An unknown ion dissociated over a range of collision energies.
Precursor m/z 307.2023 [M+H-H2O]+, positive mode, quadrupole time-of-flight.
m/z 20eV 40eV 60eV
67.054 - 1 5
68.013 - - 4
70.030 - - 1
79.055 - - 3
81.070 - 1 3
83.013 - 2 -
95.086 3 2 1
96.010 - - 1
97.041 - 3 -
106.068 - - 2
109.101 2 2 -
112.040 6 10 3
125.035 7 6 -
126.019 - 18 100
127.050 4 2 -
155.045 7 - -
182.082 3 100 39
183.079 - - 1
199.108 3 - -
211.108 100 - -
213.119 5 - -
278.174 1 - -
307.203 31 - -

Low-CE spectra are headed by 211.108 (C10H15N2O3+); high-CE spectra are headed by 126.019 (C5H4NO3+).
- What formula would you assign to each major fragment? 211.108 C10H15N2O3+; 182.082 C9H12NO3+; 126.019 C5H4NO3+
- Formula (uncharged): C17H28N2O4
- SMILES: CC(C)(C)OCc1cc(C(=O)NCC2(O)CCCC2(C)C)no1
